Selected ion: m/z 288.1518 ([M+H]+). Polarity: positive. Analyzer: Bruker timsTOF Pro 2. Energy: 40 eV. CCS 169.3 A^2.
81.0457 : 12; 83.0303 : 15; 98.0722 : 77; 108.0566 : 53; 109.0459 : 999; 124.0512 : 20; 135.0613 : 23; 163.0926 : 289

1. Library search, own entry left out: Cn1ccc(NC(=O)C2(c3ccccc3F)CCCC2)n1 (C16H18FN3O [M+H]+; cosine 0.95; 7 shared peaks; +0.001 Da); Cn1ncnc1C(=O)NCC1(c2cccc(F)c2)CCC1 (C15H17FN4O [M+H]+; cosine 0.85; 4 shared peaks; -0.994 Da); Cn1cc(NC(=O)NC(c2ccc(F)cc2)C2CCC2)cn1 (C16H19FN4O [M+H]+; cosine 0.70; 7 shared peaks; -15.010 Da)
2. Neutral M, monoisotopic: 287.1434
3. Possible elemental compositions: C13H19F2N3O2 (0.0 ppm), C14H23FNO2P (-1.8 ppm), C16H18FN3O (+3.9 ppm), C11H18F5N3 (+8.5 ppm), C7H22ClN7O3 (-9.5 ppm); 16 CHNOPSFCl formulas within 10 ppm
4. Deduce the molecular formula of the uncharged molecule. C16H18FN3O
5. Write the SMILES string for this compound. Cn1ccc(NC(=O)C2(c3cccc(F)c3)CCCC2)n1
